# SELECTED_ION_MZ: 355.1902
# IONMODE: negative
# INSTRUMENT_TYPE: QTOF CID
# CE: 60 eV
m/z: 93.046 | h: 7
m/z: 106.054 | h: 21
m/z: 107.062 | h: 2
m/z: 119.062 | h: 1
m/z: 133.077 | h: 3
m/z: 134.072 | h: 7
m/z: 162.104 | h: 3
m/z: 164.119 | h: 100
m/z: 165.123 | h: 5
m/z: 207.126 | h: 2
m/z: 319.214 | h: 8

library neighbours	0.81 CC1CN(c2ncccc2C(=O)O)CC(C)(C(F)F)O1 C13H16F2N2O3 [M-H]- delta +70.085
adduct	[M+Cl]-
formula	C17H28N4O2
neutral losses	ClH (hydrogen chloride) to 319.214
groups	amide; tertiary amine; piperidine; imidazole
smiles	CC1CC(CNC(=O)c2c[nH]c(C3CCN(C)CC3)n2)C(C)O1
name	N-[(2,5-dimethyloxolan-3-yl)methyl]-2-(1-methylpiperidin-4-yl)-1H-imidazole-4-carboxamide
